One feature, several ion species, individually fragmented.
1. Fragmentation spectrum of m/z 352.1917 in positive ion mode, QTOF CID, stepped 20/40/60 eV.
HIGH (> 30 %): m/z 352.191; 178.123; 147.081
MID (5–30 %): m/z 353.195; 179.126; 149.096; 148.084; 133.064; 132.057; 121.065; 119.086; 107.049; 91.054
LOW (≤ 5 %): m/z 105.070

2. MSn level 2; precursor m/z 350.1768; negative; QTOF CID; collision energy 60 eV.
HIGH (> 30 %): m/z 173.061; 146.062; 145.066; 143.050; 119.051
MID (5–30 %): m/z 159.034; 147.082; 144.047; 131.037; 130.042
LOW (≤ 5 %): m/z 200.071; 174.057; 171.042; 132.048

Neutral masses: 351.1844 from 352.1917 as [M+H]+, 351.1841 from 350.1768 as [M-H]-.
Write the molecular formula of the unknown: C22H25NO3
Main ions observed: from the [M-H]- precursor, 173.061 C11H9O2-, 146.062 C9H8NO-, 145.066 C10H9O-, 143.050 C10H7O-, 119.051 C8H7O-
Structural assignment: CCOc1ccc2c(c1)CN(C(=O)C1CCCc3c(O)cccc31)CC2
